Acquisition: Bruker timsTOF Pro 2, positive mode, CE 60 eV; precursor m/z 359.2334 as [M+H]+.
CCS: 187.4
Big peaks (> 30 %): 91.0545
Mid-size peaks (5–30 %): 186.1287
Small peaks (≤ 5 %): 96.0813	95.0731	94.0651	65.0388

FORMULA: C21H30N2O3
FRAGMENTS: 186.1287 C13H16N+; 96.0813 C6H10N+; 91.0545 C7H7+
SMILES: N1(C(=O)CC2(O)CCCN(Cc3ccccc3)C2)CCOC2(CCC2)C1
NAME: 2-(1-benzyl-3-hydroxypiperidin-3-yl)-1-{5-oxa-8-azaspiro[3.5]nonan-8-yl}ethan-1-one
